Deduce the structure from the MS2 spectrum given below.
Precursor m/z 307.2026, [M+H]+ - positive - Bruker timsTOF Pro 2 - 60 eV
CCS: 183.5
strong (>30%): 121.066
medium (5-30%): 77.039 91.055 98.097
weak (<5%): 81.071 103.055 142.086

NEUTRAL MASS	306.1943
FRAGMENTS	121.066 C8H9O+; 91.055 C7H7+; 77.039 C6H5+
DIAGNOSTIC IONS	91.055 = benzyl/tropylium, 77.039 = phenyl
FORMULA	C17H26N2O3
GROUPS	alcohol; urea; benzene ring; pyrrolidine
SMILES	CCOc1ccc(CNC(=O)N2CCCC2(C)CO)cc1C
